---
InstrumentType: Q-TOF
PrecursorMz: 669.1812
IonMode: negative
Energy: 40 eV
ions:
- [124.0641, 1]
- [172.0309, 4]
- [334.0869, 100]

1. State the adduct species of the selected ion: [2M-H]-
2. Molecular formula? C15H17N3O4S
3. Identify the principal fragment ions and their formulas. 334.0869 C15H16N3O4S-
